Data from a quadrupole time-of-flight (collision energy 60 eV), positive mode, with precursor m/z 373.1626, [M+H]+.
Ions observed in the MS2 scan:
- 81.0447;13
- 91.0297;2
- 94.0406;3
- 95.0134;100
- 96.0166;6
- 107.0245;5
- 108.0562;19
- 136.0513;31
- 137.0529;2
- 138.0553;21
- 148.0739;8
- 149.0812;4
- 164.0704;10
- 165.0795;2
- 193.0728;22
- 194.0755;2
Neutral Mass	372.1546
Formula	C17H20N6O4
Groups	amide, tertiary amine, piperazine, furan, imidazole, pyrimidine
Smiles	Cn1c(=O)c2[nH]c(CN3CCN(C(=O)c4ccco4)CC3)nc2n(C)c1=O
